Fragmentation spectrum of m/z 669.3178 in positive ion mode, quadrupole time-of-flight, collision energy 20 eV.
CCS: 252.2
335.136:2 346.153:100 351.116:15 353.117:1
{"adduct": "[2M+Na]+", "neutral_mass": "323.1634", "formula": "C19H21N3O2"}
